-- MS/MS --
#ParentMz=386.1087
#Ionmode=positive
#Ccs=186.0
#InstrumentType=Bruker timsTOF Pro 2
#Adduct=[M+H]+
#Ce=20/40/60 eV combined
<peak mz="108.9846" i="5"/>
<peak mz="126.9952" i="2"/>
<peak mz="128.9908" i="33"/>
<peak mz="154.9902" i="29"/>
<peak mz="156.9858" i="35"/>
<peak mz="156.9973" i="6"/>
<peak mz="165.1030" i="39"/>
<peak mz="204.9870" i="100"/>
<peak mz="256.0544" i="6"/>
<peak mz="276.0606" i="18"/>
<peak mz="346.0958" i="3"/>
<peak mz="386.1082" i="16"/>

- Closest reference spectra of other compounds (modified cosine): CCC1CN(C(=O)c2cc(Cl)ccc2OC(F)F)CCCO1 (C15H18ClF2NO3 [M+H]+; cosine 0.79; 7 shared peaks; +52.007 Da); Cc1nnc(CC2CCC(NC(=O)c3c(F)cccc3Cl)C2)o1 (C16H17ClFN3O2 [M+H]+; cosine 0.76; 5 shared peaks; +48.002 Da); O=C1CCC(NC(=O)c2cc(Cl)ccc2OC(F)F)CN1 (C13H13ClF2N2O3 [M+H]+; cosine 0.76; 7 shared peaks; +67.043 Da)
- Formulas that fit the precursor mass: C16H19NO10 (+1.4 ppm), C17H18ClF2N3O3 (+2.5 ppm), C16H21FN3O3PS (-2.9 ppm), C12H24ClF3NO5P (-4.8 ppm), C12H18ClF6N3O2 (+5.8 ppm); 146 CHNOPSFCl formulas within 10 ppm
- What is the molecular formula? C17H18ClF2N3O3
- Proposed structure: CC(C)C(NC(=O)c1cc(Cl)ccc1OC(F)F)c1nc(C2CC2)no1
